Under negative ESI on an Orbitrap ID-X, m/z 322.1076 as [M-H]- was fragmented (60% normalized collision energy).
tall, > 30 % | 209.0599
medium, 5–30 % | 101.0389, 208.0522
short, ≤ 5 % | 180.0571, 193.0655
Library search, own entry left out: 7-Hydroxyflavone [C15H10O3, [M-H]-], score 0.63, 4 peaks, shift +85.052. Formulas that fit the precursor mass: C19H17NO4 (-2.7 ppm), C9H21ClF3N5S (-2.9 ppm), C12H22NO7P (+4.6 ppm); 28 CHNOPSFCl formulas within 5 ppm. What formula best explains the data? C19H17NO4. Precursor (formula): C19H16NO4-. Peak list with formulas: 209.0599 C14H9O2-, 208.0522 C14H8O2-, 193.0655 C14H9O-. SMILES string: O=C(c1c(-c2ccccc2)oc2ccc(O)cc12)N1CCOCC1.
